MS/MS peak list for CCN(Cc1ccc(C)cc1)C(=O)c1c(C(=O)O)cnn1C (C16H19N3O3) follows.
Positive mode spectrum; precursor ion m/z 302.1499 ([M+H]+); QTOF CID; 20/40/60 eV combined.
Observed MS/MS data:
105.070(1000) / 302.150(511) / 79.054(138) / 77.038(76)
198.091(70) / 103.053(65) / 104.058(50) / 127.052(30)
103.051(29) / 198.086(29) / 138.064(23) / 119.052(21)
196.074(21)
Ion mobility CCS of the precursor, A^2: 166.7
